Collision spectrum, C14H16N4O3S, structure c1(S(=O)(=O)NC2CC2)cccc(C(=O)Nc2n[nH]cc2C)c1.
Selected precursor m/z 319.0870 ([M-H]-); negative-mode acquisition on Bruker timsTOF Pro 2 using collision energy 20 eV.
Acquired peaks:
(96.057 0.162) <C4H6N3->,(122.036 0.160) <C5H4N3O->,(158.061 0.211),(196.043 0.028) <C9H10NO2S->,(199.075 0.954),(228.114 0.073),(255.124 0.028),(264.045 0.136) <C11H10N3O3S->,(319.087 1.000) <C14H15N4O3S->
Collision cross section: 174.5
